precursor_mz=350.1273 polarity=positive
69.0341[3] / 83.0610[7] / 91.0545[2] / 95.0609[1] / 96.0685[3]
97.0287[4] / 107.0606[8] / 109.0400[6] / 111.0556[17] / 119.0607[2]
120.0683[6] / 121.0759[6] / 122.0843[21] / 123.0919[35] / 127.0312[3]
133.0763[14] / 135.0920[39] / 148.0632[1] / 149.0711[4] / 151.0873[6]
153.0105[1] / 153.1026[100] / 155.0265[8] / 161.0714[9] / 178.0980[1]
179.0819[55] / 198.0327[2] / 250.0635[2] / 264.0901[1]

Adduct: [M+H]+
Formula: C17H20ClN3O3
Precursor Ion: C17H21ClN3O3+
Fragments: 179.0819 C9H11N2O2+, 161.0714 C9H9N2O+, 153.1026 C8H13N2O+, 135.0920 C8H11N2+, 133.0763 C8H9N2+, 123.0919 C7H11N2+, 122.0843 C7H10N2+, 111.0556 C5H7N2O+
Smiles: Cn1ccnc1C1OCCC1C(=O)NCCOc1ccc(Cl)cc1
Instrument: Bruker timsTOF Pro 2
Collision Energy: 40 eV
Ccs: 176.4
